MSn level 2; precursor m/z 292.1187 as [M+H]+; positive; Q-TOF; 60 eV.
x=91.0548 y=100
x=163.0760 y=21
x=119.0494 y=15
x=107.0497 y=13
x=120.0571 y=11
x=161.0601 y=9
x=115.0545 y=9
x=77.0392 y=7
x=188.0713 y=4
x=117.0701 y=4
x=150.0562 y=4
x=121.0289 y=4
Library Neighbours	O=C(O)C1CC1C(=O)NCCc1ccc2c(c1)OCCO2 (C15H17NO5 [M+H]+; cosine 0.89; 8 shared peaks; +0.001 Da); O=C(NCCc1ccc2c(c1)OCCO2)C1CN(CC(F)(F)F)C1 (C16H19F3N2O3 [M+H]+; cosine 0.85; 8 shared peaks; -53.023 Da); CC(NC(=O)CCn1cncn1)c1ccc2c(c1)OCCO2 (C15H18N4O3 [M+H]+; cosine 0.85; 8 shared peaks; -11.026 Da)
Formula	C15H17NO5
Fragments	163.0760 C10H11O2+; 120.0571 C8H8O+; 119.0494 C8H7O+; 107.0497 C7H7O+; 91.0548 C7H7+
Smiles	O=C(O)C1(C(=O)NCCc2ccc3c(c2)OCCO3)CC1
